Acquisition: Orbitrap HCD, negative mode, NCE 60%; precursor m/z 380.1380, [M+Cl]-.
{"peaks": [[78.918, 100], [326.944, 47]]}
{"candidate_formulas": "C18H23N3O4 (-0.7 ppm), C13H24ClN7O2 (+1.7 ppm), C17H26F2NO2P (+4.9 ppm); 24 CHNOPSFCl formulas within 5 ppm", "formula": "C18H23N3O4", "precursor_ion": "C18H23ClN3O4-"}
